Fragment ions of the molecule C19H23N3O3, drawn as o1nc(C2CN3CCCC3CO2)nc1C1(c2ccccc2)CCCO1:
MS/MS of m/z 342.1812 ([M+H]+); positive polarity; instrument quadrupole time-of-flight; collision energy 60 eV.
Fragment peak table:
above 30% of base peak	77.039,96.081,105.034
5-30%	98.097,126.092,147.081
